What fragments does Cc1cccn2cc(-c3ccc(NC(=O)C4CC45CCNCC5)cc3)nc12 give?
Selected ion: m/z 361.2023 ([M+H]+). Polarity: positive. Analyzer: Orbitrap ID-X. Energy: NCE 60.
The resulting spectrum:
Large (>30%): 224.1182 [C14H14N3+], 81.0695 [C6H9+]
Medium (5-30%): 223.1105, 109.0643 [C7H9O+], 222.1027 [C14H12N3+], 79.0538 [C6H7+], 106.0647 [C7H8N+], 250.0975 [C15H12N3O+], 110.0960 [C7H12N+], 93.0695 [C7H9+], 91.0538 [C7H7+]
Small (<5%): 68.0491 [C4H6N+], 67.0538 [C5H7+], 95.0488 [C6H7O+], 120.0804 [C8H10N+], 94.0648 [C6H8N+], 42.0336 [C2H4N+], 82.0647 [C5H8N+], 264.1130 [C16H14N3O+], 225.1022
